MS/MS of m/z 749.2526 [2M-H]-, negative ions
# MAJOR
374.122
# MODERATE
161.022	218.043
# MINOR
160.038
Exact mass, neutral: 375.1294. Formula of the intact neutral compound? C17H20F3NO5. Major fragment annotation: 374.122 C17H19F3NO5-; 218.043 C9H7F3NO2-; 161.022 C7H4F3O-. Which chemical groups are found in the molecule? carboxylic acid, amide, benzene ring, trifluoromethyl. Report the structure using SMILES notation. O=C(COc1ccccc1C(F)(F)F)NCC(C(=O)O)C1CCOCC1. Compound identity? 2-(oxan-4-yl)-3-{2-[2-(trifluoromethyl)phenoxy]acetamido}propanoic acid. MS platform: Bruker timsTOF Pro 2. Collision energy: 20/40/60 eV combined. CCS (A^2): 259.5.
